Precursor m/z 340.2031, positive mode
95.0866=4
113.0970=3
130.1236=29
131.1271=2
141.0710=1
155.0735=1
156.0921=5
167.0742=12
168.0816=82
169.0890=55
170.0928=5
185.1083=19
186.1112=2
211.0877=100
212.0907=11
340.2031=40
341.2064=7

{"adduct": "[M+H]+", "formula": "C20H25N3O2", "fragments": "211.0877 C13H11N2O+; 169.0890 C12H11N+; 168.0816 C12H10N+", "smiles": "O=C(NCCC1CCCCO1)NCc1ccc(-c2cccnc2)cc1", "instrument": "Bruker timsTOF Pro 2", "collision_energy": "stepped 20/40/60 eV", "ccs": "202.7"}
